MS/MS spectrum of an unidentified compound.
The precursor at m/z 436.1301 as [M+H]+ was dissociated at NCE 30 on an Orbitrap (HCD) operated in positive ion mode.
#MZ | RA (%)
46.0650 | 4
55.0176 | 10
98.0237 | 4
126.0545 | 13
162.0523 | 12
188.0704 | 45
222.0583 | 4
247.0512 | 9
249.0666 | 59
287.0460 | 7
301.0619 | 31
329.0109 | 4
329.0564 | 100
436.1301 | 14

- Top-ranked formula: C21H20F3N3O2S
- Inferred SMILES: FC(F)(F)c1cccc(N=C2SC(CC(=O)Nc3cccc(C)c3)C(=O)N2CC)c1
- Best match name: 2-(3-ethyl-4-oxo-2-{[3-(trifluoromethyl)phenyl]imino}-1,3-thiazolidin-5-yl)-N-(3-methylphenyl)acetamide
